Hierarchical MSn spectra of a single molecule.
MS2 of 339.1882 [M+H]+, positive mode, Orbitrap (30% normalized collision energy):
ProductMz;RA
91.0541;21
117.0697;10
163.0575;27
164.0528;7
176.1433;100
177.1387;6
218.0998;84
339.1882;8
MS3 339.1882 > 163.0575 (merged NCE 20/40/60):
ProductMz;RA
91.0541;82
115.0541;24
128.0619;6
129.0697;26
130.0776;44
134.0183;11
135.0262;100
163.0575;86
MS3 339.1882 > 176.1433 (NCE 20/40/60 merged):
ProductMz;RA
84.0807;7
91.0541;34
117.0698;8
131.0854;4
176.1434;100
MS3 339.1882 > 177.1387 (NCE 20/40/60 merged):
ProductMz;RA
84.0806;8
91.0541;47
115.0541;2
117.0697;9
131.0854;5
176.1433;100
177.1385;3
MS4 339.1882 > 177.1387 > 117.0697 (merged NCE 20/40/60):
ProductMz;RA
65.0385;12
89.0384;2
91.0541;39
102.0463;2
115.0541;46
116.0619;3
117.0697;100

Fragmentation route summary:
C21H27N2S+ -(C9H9NS)-> C12H18N+
Formula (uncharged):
C21H26N2S
Elucidated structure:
c1(C)cc(C)cc(NC(=S)N2CCC(Cc3ccccc3)CC2)c1
